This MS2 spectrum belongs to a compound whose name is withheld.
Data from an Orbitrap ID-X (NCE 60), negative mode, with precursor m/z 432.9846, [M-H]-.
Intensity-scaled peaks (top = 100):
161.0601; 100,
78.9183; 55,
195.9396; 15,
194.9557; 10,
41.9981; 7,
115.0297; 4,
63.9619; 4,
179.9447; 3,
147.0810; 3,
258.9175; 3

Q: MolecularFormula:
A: C18H15BrN2O4S
Q: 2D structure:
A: c12cc(C)c(C)cc1OCC2C(=O)NS(=O)(=O)c1cc(Br)cc(C#N)c1
